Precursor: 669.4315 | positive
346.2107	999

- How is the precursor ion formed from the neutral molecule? [2M+Na]+
- Composition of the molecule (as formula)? C17H29N3O3
- Assign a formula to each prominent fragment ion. 346.2107 C17H29N3NaO3+
- MS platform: Bruker timsTOF Pro 2
- Energy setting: 20 eV
- CCS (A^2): 271.4
